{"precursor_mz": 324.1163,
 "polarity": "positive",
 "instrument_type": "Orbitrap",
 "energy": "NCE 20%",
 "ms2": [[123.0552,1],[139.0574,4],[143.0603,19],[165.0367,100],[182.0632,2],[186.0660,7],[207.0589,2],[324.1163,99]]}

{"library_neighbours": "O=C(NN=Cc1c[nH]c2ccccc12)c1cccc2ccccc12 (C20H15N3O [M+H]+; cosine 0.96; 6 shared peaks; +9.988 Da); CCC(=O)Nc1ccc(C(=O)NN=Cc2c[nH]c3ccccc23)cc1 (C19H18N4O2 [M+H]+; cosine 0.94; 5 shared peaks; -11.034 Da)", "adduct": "[M+H]+", "neutral_mass": "323.1092", "formula": "C18H17N3OS", "name": "N'-(1H-indol-3-ylmethylene)-4,5,6,7-tetrahydro-1-benzothiophene-3-carbohydrazide", "smiles": "O=C(NN=Cc1c[nH]c2ccccc12)c1csc2c1CCCC2"}
